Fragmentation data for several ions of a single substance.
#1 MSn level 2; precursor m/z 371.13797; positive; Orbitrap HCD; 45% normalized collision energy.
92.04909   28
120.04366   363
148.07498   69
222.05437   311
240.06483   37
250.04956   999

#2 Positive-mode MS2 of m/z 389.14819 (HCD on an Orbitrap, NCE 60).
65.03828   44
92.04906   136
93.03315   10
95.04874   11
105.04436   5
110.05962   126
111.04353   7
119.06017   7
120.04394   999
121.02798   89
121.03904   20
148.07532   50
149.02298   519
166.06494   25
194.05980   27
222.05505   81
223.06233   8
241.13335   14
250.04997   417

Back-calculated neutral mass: 388.1413 from 371.13797 as [M+H-H2O]+, 388.1409 from 389.14819 as [M+H]+.
1. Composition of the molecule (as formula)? C23H20N2O4
2. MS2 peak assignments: from the [M+H-H2O]+ precursor, 250.04956 C15H8NO3+; 240.06483 C14H10NO3+; 222.05437 C14H8NO2+; 148.07498 C9H10NO+; 120.04366 C7H6NO+
3. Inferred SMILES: CCN(C(=O)c1cccc(NC(=O)c2ccccc2C(=O)O)c1)c1ccccc1
4. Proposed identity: 2-({3-[(ETHYLANILINO)CARBONYL]ANILINO}CARBONYL)-BENZOIC ACID
